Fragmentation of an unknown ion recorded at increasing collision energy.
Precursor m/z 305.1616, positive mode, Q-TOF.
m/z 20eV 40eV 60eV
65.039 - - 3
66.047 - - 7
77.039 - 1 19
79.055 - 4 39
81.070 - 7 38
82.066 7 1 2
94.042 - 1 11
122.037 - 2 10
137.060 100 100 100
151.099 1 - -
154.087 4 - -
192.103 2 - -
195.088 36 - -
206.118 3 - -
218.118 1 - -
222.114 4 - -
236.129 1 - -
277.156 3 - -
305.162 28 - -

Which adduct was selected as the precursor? [M+H]+. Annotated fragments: 195.088 C8H11N4O2+, 137.060 C8H9O2+, 122.037 C5H4N3O+, 94.042 C4H4N3+, 81.070 C6H9+, 79.055 C6H7+, 77.039 C6H5+. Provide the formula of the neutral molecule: C15H20N4O3. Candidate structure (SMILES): CCc1oc(C(=O)N2CCC(O)(Cn3ccnn3)C2)cc1C.
